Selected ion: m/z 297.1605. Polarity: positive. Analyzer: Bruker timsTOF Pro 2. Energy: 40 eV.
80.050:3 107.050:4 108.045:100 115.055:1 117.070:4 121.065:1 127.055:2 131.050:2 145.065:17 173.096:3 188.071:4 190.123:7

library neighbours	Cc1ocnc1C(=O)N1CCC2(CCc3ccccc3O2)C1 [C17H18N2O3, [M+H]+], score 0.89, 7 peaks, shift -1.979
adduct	[M+H]+
candidate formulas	C18H20N2O2 (+2.5 ppm), C10H25ClN6S (-6.0 ppm), C13H26FO4P (-6.9 ppm); 24 CHNOPSFCl formulas within 10 ppm
formula	C18H20N2O2
precursor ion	C18H21N2O2+
rdbe	10
smiles	Cc1[nH]ccc1C(=O)N1CCC2(CCc3ccccc3O2)C1
